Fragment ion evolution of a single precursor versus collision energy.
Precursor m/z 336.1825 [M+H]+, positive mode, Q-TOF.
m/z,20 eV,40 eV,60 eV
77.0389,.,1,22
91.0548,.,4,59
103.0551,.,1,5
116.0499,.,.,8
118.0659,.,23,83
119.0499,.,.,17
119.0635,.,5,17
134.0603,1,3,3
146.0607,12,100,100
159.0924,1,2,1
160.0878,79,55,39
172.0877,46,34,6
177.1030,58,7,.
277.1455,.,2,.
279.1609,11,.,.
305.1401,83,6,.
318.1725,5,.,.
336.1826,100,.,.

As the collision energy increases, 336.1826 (C19H22N5O+) gives way to 146.0607 (C9H8NO+) as the dominant ion.
FORMULA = C19H21N5O
SMILES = CNC(=O)c1cc(C)ccc1NCc1nnc(-c2ccccc2)n1C
